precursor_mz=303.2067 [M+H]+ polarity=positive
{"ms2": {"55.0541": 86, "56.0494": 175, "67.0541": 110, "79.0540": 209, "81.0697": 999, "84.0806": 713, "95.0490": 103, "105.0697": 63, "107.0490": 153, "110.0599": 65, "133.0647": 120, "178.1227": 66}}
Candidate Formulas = C18H26N2O2 (0.0 ppm), C11H26N8S (-2.3 ppm), C13H26F4N2O (+4.3 ppm); 6 CHNOPSFCl formulas within 5 ppm
Formula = C18H26N2O2
Smiles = NC1CCC(C(=O)N2CCC(Oc3ccccc3)CC2)CC1
Instrument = Orbitrap ID-X
Collision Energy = 60% (normalized)
